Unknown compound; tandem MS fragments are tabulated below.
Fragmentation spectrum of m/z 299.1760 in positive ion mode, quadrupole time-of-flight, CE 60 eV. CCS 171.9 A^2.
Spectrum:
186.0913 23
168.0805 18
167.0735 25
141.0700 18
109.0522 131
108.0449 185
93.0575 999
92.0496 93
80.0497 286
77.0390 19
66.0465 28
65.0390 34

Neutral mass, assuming [M+H]+: 299.1760 - 1.0073 = 298.1687 Da.
Considering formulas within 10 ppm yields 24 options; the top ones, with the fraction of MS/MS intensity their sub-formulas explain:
C15H23FN2O3 -1.8 ppm, 96%
C18H22N2O2 +2.0 ppm, 100%
C13H23ClN6 +4.9 ppm, 96%
C11H19FN8O +7.2 ppm, 99%
C15H26N2O2S -9.3 ppm, 96%
best_formula=C18H22N2O2 ppm_error=+2.0 rdbe=9
Fragments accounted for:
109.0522 C6H7NO+, loss of C12H16NO
108.0449 C6H6NO+, loss of C12H17NO
93.0575 C6H7N+, loss of C12H16NO2
92.0496 C6H6N+, loss of C12H17NO2
80.0497 C5H6N+, loss of C13H17NO2
65.0390 C5H5+, loss of C13H18N2O2
Assigned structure O(c1ccccc1)c1ccccc1NC(=O)CNC(C)(C)C; molecular formula C18H22N2O2.
